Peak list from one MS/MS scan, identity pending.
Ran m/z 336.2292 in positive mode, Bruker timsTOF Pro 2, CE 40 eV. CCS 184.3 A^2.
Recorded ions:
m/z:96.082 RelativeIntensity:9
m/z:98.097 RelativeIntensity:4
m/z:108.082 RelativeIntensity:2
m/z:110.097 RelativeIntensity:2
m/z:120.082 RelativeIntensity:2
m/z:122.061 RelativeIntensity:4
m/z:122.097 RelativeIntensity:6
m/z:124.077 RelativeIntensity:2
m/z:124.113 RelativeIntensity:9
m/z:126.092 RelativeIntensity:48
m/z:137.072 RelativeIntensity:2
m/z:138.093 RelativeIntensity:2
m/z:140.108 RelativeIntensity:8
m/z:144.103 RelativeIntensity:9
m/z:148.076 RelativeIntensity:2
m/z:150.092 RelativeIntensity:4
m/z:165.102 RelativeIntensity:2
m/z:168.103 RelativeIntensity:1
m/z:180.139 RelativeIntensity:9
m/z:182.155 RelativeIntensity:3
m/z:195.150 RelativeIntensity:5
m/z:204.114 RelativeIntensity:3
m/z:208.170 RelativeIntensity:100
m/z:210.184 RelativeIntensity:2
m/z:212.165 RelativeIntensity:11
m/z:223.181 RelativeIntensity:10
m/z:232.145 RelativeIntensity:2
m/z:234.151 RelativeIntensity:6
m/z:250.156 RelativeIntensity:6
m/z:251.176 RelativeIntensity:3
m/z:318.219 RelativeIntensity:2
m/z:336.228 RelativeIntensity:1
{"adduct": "[M+H]+", "formula": "C18H29N3O3", "smiles": "OC1(Cc2nc(C3CC3)no2)CCCN(CCOCC2CCC2)C1"}
